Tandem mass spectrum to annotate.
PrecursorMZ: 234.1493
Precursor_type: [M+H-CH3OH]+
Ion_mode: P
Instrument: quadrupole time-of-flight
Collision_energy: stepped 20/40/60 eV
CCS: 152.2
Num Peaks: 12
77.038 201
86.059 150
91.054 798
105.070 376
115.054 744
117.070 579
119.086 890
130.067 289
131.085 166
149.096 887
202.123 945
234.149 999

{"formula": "C15H23NO3", "smiles": "COC(CN1CCOC(c2ccccc2C)C1)OC"}
